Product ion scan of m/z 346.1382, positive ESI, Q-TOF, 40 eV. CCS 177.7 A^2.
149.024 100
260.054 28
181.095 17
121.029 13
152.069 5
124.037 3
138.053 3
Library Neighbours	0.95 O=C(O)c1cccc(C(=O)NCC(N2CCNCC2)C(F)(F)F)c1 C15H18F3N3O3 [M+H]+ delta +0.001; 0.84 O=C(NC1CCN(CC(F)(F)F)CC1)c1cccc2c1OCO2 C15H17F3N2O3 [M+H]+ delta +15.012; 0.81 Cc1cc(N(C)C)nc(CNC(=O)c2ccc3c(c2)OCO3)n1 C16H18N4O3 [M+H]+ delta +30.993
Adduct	[M+H]+
Candidate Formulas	C10H16FN9O4 (0.0 ppm), C15H18F3N3O3 (+2.6 ppm), C13H20F5N3S (+3.2 ppm), C13H26F2NO3PS (-8.6 ppm); 67 CHNOPSFCl formulas within 10 ppm
Formula	C15H18F3N3O3
Smiles	O=C(NCC(N1CCNCC1)C(F)(F)F)c1ccc(C(=O)O)cc1
